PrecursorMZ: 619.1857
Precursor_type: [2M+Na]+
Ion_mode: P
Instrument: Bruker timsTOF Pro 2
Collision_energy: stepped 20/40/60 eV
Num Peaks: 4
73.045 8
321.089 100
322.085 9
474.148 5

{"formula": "C13H18N2O4S"}
